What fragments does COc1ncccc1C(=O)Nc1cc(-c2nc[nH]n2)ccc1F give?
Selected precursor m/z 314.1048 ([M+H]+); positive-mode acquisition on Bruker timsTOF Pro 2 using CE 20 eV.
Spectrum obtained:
strong (>30%): 136.040 314.105
medium (5-30%): 193.089
CCS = 175.5
